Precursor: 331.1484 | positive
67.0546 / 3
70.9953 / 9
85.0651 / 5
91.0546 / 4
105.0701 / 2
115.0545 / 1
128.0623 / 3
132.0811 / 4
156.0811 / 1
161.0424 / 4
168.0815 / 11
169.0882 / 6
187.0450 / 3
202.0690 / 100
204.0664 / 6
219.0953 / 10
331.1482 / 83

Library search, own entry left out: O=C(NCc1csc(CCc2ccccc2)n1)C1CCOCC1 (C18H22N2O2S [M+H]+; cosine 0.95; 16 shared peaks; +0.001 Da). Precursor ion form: [M+H]+. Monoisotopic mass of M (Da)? 330.1402. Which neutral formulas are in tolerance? C15H20F6O (-2.2 ppm), C18H22N2O2S (+2.8 ppm), C10H26N4O4S2 (+4.8 ppm), C12H27O8P (-9.8 ppm); 59 CHNOPSFCl formulas within 10 ppm. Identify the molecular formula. C18H22N2O2S. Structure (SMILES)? c1ccccc1CCc1nc(CNC(=O)C2CCCOC2)cs1. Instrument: Bruker timsTOF Pro 2. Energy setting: stepped 20/40/60 eV. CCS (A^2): 177.5.
